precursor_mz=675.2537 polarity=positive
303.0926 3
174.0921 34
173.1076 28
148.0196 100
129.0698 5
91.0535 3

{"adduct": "[2M+H]+", "formula": "C19H16FN3O2", "groups": "amide, lactam, nitrile, benzene ring, aryl fluoride", "smiles": "N(C(=O)c1ccc(F)c(C#N)c1)C1CCC(=O)NC1c1ccccc1", "instrument": "Bruker timsTOF Pro 2", "collision_energy": "60 eV", "ccs": "254.7"}
